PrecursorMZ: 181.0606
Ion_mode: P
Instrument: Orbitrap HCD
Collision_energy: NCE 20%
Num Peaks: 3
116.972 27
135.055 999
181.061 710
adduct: [M+H]+
formula: C8H8N2O3
precursor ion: C8H9N2O3+
smiles: O=C(O)CNC(=O)c1cccnc1
name: Nicotinuric acid
